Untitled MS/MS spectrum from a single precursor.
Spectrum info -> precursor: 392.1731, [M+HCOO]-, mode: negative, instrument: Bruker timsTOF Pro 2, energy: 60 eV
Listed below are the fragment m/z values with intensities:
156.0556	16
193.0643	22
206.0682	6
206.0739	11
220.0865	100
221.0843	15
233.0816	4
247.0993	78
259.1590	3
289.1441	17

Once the [M+HCOO]- adduct is accounted for, M = 392.1731 - 44.9982 = 347.1749 Da.
Searched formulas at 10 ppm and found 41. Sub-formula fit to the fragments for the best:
C20H21N5O +0.8 ppm, 100%
C18H26N3O2P -3.9 ppm, 100%
C19H26ClN3O -4.4 ppm, 100%
Result: C20H21N5O (+0.8 ppm, RDBE 13). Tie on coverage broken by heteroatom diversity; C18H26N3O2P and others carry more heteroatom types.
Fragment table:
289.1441 C18H17N4-, loss of C3H5NO3
247.0993 C15H11N4-, loss of C6H11NO3
221.0843 C13H9N4-, loss of C8H13NO3
220.0865 C14H10N3-, loss of C7H12N2O3
206.0739 C13H8N3-, loss of C8H14N2O3
Interpreted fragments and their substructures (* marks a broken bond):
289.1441 *C1CCCN(c2cc(C)c(C#N)c3nc4ccccc4n23)C1
221.0843 *N(*)c1cc(C)c(C#N)c2nc3ccccc3n12
206.0739 *c1cc(C)c(C#N)c2nc3ccccc3n12
Record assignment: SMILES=c1cccc2c1nc1c(C#N)c(C)cc(N3CCCC(C(=O)NC)C3)n12; formula=C20H21N5O
